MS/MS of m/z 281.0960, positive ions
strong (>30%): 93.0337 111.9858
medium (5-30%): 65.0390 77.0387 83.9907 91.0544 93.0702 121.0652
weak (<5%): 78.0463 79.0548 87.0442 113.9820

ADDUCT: [M+H]+
NEUTRAL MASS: 280.0882
FORMULA: C13H16N2O3S
GROUPS: ester; amide; methoxy; thiazole
NAME: methyl 3-(1,3-thiazole-4-amido)bicyclo[2.2.1]heptane-2-carboxylate
SMILES: C12CCC(C1)C(C(=O)OC)C2NC(=O)c1cscn1
INSTRUMENT: Bruker timsTOF Pro 2
COLLISION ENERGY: 60 eV
CCS: 159.5
